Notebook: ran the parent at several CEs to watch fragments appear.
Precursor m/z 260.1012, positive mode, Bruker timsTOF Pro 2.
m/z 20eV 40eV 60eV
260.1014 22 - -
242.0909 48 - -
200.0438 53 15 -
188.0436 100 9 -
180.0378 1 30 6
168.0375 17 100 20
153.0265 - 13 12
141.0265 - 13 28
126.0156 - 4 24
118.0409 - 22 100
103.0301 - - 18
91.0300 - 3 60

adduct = [M+H]+
formula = C11H12F3N3O
name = 2-[(1-hydroxybutan-2-yl)amino]-6-(trifluoromethyl)pyridine-3-carbonitrile
smiles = FC(F)(F)c1ccc(C#N)c(NC(CC)CO)n1
